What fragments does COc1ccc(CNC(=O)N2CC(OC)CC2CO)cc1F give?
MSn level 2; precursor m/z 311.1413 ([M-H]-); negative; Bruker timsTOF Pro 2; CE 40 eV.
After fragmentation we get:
over 30%:
136.020 [C7H3FNO-] 125.041 [C7H6FO-] 165.023 [C8H4FNO2-] 80.051 [C5H6N-] 110.018 [C6H3FO-]
5 to 30%:
98.061 [C5H8NO-] 112.076 [C6H10NO-] 96.045 [C5H6NO-] 66.035 [C4H4N-] 180.045 95.037 [C5H5NO-]
up to 5%:
152.052 [C8H7FNO-] 138.036 [C7H5FNO-] 105.034 [C7H5O-] 164.014 116.049 [C8H6N-]
